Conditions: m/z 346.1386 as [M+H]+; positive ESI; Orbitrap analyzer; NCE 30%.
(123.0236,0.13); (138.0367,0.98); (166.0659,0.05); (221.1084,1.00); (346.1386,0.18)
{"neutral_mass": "345.1311", "candidate_formulas": "C11H20N7O4P (-0.3 ppm), C18H20FN3OS (+0.6 ppm), C13H23F3NO4P (-1.0 ppm), C11H24ClN3O7 (+3.0 ppm), C13H20F5N3S (+4.4 ppm); 31 CHNOPSFCl formulas within 5 ppm", "formula": "C18H20FN3OS", "smiles": "c1cc(C(=O)N2CCN(Cc3nc(C4CC4)cs3)CC2)ccc1F"}
